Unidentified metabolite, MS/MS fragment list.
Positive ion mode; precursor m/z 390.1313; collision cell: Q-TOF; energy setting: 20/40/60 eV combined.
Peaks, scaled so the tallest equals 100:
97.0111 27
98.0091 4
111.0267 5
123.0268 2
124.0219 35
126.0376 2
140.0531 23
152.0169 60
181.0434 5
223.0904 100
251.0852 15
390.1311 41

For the [M+H]+ case the neutral comes to 390.1313 - 1.0073 = 389.1240 Da.
124 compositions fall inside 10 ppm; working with C19H23N3O2S2 (+2.2 ppm; RDBE 10).
What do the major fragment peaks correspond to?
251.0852 C12H15N2O2S+, loss of C7H9NS
223.0904 C11H15N2OS+, loss of C8H9NOS
152.0169 C7H6NOS+, loss of C12H18N2OS
140.0531 C7H10NS+, loss of C12H14N2O2S
124.0219 C6H6NS+, loss of C13H18N2O2S
111.0267 C6H7S+, loss of C13H17N3O2S
97.0111 C5H5S+, loss of C14H19N3O2S
Spectrum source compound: CCCC(NC(=O)c1scnc1C1CC1)C(=O)N1CCc2sccc2C1, C19H23N3O2S2.
